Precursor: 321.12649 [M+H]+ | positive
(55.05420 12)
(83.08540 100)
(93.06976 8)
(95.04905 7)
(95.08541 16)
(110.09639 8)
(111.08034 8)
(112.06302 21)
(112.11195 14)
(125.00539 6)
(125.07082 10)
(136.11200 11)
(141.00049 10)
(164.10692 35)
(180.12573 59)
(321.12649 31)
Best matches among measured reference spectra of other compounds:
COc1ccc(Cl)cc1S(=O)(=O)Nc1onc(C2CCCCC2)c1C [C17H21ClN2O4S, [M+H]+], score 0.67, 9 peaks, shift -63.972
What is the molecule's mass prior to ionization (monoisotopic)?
320.1195
Candidate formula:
C16H20N2O3S
Proposed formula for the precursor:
C16H21N2O3S+
Identify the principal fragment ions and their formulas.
180.12573 C10H16N2O+; 164.10692 C10H14NO+; 83.08540 C6H11+
Rings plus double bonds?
8
Tentative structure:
O=S(=O)(Nc1onc(C2CCCCC2)c1C)c1ccccc1
MS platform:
Orbitrap ID-X
CE:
30% (normalized)
